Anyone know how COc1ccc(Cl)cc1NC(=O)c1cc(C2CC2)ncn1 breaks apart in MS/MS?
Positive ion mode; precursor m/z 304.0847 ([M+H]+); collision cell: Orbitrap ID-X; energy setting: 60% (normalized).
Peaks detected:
mz,intensity,formula
65.0382,73,
91.0539,25,C7H7+
92.0490,100,C6H6N+
246.0425,27,C12H9ClN3O+
